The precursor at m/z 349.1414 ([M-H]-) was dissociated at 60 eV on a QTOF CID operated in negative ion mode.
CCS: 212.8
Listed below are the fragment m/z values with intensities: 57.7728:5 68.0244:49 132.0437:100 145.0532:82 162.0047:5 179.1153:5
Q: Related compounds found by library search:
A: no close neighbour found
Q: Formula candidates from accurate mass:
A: C18H18N6O2 (-1.3 ppm), C19H27O2PS (+5.0 ppm), C17H22F4O3 (-5.2 ppm); 70 CHNOPSFCl formulas within 10 ppm
Q: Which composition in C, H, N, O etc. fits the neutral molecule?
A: C18H18N6O2
Q: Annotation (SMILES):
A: O=C(Nc1cc(C(=O)NCC)ccc1C)c1ccc(-n2cncn2)nc1
